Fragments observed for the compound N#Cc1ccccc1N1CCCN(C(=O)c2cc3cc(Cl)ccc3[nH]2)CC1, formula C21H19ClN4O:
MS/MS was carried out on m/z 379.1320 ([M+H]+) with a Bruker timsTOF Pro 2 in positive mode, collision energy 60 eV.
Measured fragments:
84.081:6.1 [C5H10N+] 104.050:7.4 [C7H6N+] 118.066:7.8 [C8H8N+] 123.000:100.0 130.066:8.3 [C9H8N+] 131.061:53.2 [C8H7N2+] 132.081:5.9 [C9H10N+] 133.076:8.2 [C8H9N2+] 145.076:83.5 [C9H9N2+] 147.092:4.9 [C9H11N2+] 150.011:85.2 [C8H5ClN+] 157.076:4.4 [C10H9N2+] 159.092:26.4 [C10H11N2+] 174.103:12.4 [C10H12N3+] 178.006:75.5 [C9H5ClNO+] 185.108:6.2 [C12H13N2+] 202.135:15.2 [C12H16N3+]
